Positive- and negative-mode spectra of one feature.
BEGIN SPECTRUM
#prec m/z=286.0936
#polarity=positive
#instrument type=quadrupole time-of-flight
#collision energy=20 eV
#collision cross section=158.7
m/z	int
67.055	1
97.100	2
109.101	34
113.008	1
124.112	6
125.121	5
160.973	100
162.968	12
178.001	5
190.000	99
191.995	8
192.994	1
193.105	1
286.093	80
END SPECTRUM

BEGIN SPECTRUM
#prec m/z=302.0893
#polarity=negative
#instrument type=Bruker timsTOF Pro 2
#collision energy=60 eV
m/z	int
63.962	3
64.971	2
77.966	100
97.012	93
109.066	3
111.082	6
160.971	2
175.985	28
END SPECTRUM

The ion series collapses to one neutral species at 303.0969 from 286.0936 as [M+H-H2O]+, 303.0966 from 302.0893 as [M-H]-.
1. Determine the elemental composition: C13H21NO3S2
2. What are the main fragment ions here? from the [M-H]- precursor, 175.985 C5H6NO2S2-; 111.082 C7H11O-; 97.012 C5H5S-; 77.966 NO2S-; 63.962 O2S-
3. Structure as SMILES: Cc1ccc(S(=O)(=O)NCC2(CO)CCCCC2)s1
